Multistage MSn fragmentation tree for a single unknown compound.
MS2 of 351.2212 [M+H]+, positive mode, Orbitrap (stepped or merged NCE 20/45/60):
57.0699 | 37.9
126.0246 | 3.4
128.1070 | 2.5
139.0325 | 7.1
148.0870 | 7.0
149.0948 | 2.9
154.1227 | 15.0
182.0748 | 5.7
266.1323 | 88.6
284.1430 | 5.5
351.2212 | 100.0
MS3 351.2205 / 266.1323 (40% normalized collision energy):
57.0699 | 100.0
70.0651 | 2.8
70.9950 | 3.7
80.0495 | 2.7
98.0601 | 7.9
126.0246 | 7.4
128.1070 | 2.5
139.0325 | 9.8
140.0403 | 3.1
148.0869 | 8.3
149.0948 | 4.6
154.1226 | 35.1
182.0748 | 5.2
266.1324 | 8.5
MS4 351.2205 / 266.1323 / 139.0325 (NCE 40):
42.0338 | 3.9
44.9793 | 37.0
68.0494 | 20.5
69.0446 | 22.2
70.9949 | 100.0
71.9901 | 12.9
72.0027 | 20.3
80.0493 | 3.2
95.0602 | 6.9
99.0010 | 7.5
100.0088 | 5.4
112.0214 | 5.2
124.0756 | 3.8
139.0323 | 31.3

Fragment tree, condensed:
C18H31N4OS+, minus C5H11N gives C13H20N3OS+, minus C7H13NO gives C6H7N2S+
Q: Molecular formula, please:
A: C18H30N4OS
Q: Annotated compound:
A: 2,2-DIMETHYL-1-(4-{4-[(PIPERIDIN-1-YL)METHYL]-1,3-THIAZOL-2-YL}PIPERAZIN-1-YL)PROPAN-1-ONE
Q: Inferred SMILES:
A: C1CCCN(Cc2csc(N3CCN(C(=O)C(C)(C)C)CC3)n2)C1
